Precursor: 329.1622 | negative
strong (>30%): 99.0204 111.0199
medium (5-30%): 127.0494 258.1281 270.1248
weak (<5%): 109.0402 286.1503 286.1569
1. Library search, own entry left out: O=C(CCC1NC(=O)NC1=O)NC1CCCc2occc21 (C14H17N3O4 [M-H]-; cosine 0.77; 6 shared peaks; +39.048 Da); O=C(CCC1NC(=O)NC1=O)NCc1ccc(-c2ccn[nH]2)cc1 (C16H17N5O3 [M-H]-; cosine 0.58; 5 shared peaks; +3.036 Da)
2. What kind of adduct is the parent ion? [M-H]-
3. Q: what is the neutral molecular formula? C17H22N4O3
4. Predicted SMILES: C(CC(=O)NCCN1CCc2ccccc2C1)C1NC(=O)NC1=O
5. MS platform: Bruker timsTOF Pro 2
6. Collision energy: 40 eV
7. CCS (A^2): 179.3
